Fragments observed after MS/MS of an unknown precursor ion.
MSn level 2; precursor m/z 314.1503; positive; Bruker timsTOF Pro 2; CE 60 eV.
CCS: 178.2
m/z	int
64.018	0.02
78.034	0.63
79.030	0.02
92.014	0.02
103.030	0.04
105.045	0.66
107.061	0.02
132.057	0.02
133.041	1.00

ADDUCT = [M+H]+
FORMULA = C17H19N3O3
SMILES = COc1ccccc1OCC(C)NC(=O)c1cc(C#N)cn1C
NAME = 4-cyano-N-[1-(2-methoxyphenoxy)propan-2-yl]-1-methyl-1H-pyrrole-2-carboxamide
